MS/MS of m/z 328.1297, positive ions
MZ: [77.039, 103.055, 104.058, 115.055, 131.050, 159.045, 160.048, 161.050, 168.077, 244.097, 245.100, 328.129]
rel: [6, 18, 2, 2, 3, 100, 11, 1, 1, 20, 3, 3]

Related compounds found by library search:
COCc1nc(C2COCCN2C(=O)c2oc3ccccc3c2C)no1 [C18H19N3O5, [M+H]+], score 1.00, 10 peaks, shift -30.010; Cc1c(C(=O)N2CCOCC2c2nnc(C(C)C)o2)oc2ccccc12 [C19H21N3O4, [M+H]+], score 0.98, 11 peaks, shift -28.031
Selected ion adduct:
[M+H]+
From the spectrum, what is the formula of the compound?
C17H17N3O4
PRECURSOR_FORMULA:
C17H18N3O4+
Fragmentation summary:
244.097 C14H14NO3+, 159.045 C10H7O2+, 103.055 C8H7+, 77.039 C6H5+
Candidate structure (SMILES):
n1nc(C2COCCN2C(=O)c2oc3ccccc3c2C)oc1C
Record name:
3-(5-methyl-1,3,4-oxadiazol-2-yl)-4-(3-methyl-1-benzofuran-2-carbonyl)morpholine
Instrument:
Bruker timsTOF Pro 2
Which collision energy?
20/40/60 eV combined
Collision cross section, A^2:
176.8
